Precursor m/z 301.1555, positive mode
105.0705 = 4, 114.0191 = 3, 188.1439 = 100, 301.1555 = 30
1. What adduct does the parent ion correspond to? [M+H]+
2. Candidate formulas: C8H22FN6O3P (+2.4 ppm), C17H20N2O3 (+2.8 ppm), C17H20F4 (-6.3 ppm), C12H26FO5P (-6.5 ppm), C17H23ClF2 (+8.6 ppm); 31 CHNOPSFCl formulas within 10 ppm
3. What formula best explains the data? C17H20N2O3
4. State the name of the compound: 2-{[2-(4-methylphenyl)piperidin-1-yl]methyl}-1,3-oxazole-4-carboxylic acid
5. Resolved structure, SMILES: Cc1ccc(C2CCCCN2Cc2nc(C(=O)O)co2)cc1
6. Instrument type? Bruker timsTOF Pro 2
7. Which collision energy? 20 eV
8. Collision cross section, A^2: 171.5
